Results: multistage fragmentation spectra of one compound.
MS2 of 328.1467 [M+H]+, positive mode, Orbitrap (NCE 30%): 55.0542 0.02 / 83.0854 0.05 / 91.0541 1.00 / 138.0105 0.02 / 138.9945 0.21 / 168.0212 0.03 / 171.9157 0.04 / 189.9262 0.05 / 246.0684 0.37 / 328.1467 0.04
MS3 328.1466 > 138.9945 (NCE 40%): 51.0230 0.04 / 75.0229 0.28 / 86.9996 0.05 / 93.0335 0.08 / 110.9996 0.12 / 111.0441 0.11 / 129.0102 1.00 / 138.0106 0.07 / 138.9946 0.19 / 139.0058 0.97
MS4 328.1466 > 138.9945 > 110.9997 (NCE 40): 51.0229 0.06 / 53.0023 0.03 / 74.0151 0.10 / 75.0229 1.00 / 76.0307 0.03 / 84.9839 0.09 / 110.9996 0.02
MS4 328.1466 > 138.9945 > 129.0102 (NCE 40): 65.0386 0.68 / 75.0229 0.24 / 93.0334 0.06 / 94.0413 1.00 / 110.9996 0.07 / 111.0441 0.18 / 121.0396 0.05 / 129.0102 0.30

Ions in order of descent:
C20H23ClNO+ -(C13H19N)-> C7H4ClO+ -(CO)-> C6H4Cl+
1. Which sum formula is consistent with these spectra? C20H22ClNO
2. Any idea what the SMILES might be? O=C(c1ccc(Cl)cc1)N(Cc1ccccc1)C1CCCCC1
3. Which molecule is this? FPS-ZM1
